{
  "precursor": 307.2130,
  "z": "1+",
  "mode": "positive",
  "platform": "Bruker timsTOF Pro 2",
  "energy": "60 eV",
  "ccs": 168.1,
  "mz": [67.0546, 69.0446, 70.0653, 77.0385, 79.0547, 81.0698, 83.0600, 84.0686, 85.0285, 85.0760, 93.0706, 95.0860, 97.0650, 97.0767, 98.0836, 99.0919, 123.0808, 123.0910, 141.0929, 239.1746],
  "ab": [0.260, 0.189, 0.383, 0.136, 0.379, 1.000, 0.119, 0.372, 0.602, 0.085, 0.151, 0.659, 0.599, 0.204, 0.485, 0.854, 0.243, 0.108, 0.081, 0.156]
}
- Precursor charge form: [M+H]+
- Predicted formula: C16H26N4O2
- Structure, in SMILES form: CN1CCN(C(=O)CCC2CCCCO2)CC1c1ncc[nH]1
